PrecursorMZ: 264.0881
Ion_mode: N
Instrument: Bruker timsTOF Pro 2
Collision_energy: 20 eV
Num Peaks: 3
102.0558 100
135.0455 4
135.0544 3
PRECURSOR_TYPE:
[M-H]-
What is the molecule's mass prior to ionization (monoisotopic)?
265.0950
Possible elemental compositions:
C9H11F4N5 (+1.2 ppm), C13H15NO5 (+1.3 ppm), C14H11N5O (-3.7 ppm), C12H16N3O2P (-9.9 ppm); 15 CHNOPSFCl formulas within 10 ppm
Formula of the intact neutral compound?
C13H15NO5
Any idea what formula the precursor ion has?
C13H14NO5-
Resolved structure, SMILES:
CN(CCC(=O)O)C(=O)Cc1ccc2c(c1)OCO2
